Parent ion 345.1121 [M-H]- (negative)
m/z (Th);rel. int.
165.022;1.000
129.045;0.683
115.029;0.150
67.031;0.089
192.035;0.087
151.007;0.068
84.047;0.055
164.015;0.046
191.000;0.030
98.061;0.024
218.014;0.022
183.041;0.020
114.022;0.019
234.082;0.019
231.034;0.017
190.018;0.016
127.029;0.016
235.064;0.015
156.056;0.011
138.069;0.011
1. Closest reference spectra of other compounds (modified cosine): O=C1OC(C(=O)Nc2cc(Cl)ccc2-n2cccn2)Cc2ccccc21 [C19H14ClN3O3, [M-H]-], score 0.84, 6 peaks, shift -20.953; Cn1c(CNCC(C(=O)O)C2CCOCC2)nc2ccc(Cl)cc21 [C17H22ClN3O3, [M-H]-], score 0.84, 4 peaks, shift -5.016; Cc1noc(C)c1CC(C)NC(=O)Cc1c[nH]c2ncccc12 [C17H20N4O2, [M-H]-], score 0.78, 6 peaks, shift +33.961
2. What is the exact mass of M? 346.1197
3. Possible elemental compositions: C17H19ClN4O2 (-0.8 ppm), C15H15FN6O3 (+1.2 ppm), C20H23FS2 (-9.1 ppm); 85 CHNOPSFCl formulas within 10 ppm
4. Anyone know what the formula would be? C17H19ClN4O2
5. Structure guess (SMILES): CC(=O)N1CCCC(C(=O)Nc2cccc(Cl)c2-n2cccn2)C1
6. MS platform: Bruker timsTOF Pro 2
7. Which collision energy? 60 eV
8. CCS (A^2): 180.1
